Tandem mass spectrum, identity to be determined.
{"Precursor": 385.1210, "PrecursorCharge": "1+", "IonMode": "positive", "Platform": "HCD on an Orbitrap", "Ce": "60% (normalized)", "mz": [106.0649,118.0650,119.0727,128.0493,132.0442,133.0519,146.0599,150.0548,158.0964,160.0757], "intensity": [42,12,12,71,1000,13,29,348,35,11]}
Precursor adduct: [M+H]+
What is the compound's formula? C20H20N2O4S
Annotation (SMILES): CCCCN(c1ccccc1C(=O)O)S(=O)(=O)c1cccc2cccnc12
